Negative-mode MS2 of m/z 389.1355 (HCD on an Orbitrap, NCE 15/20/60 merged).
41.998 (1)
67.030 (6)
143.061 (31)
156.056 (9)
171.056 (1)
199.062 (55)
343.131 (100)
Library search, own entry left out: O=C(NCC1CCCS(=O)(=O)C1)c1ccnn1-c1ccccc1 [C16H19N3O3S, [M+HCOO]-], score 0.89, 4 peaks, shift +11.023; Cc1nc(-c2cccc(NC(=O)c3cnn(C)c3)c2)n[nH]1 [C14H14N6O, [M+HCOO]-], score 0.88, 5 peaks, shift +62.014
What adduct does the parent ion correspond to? [M+HCOO]-
Give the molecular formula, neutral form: C19H16N6O
Formula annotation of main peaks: 343.131 C19H15N6O-; 199.062 C10H7N4O-; 156.056 C9H6N3-; 143.061 C9H7N2-; 67.030 C3H3N2-
Give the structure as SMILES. Cc1nc(-c2cccc(NC(=O)c3ccc(-n4ccnc4)cc3)c2)n[nH]1
